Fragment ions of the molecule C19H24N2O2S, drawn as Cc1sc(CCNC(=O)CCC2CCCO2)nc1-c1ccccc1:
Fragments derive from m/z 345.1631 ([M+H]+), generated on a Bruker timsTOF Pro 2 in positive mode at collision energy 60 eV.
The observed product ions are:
# m/z (Th),RA,label
79.054,0.09,C6H7+
81.033,0.03,C5H5O+
81.070,0.10,C6H9+
85.029,0.14,C4H5O2+
91.055,0.04,C7H7+
103.055,0.02,
105.070,0.25,
115.055,0.42,
116.062,0.29,
134.019,0.79,
136.016,0.05,
147.027,0.19,
148.034,0.23,
149.042,0.43,
186.038,0.04,C11H8NS+
187.044,0.03,C11H9NS+
190.069,0.24,C11H12NS+
202.069,1.00,C12H12NS+
204.067,0.07,
Collision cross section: 183.3
